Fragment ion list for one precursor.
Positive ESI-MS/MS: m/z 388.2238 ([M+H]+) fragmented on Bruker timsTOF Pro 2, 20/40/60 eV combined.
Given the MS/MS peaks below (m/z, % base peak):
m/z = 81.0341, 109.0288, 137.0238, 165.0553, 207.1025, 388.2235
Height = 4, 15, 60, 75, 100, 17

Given [M+H]+, one obtains M = 388.2238 - 1.0073 = 387.2165 Da.
Within 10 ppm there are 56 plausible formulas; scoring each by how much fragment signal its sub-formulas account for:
C14H29N9O2S +0.1 ppm, 100%
C18H30FN3O5 -1.1 ppm, 100%
C21H29N3O4 +1.9 ppm, 100%
Tie-break: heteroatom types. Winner C21H29N3O4 (+1.9 ppm, RDBE 9); runner-up C14H29N9O2S needs more element kinds.
Consistent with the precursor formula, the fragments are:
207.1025 C12H15O3+, loss of C9H15N3O
165.0553 C9H9O3+, loss of C12H21N3O
109.0288 C6H5O2+, loss of C15H25N3O2
81.0341 C5H5O+, loss of C16H25N3O3
Likely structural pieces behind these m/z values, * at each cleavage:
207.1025 *C(=O)c1ccc(OCCC)c(OCC)c1
165.0553 *Oc1ccc(C(*)=O)cc1OCC
Output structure C1C(Cn2cc(C)cn2)OCCN1C(=O)c1ccc(OCCC)c(OCC)c1, formula C21H29N3O4.
